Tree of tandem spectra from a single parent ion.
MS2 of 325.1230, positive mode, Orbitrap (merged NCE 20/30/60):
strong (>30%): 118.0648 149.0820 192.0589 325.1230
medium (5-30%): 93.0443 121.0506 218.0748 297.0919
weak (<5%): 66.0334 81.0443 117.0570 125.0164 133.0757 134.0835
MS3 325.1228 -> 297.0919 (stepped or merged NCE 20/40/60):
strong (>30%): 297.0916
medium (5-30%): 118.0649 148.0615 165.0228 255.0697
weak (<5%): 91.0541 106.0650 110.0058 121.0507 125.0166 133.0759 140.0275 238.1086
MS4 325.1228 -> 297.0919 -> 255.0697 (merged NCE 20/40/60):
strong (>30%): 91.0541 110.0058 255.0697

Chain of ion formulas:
C16H17N6S+ -(C2H4)-> C14H13N6S+ -(CH2N2)-> C13H11N4S+
Which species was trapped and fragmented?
[M+H]+
Elemental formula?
C16H16N6S
Identify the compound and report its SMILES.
CCn1nc(C)cc1-c1nn2c(-c3ccc(C)cc3)nnc2s1
